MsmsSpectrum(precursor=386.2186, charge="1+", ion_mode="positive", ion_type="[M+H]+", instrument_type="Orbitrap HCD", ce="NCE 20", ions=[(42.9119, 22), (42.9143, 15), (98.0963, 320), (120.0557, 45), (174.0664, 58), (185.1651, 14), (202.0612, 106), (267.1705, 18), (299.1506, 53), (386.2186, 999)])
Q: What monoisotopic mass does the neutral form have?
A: 385.2114
Q: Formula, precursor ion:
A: C20H28N5O3+
Q: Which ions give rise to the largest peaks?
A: 202.0612 C10H8N3O2+, 174.0664 C9H8N3O+, 98.0963 C6H12N+
Q: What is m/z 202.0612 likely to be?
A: C10H8N3O2+
Q: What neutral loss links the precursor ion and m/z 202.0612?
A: C10H20N2O
Q: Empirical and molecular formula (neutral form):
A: C20H27N5O3
Q: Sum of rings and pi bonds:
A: 10
Q: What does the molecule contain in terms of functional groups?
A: amide, tertiary amine, pyridine, piperidine, morpholine
Q: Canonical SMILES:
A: C1(CN2CCOCC2)CCN(C(=O)CCc2nc(-c3ccccn3)no2)CC1
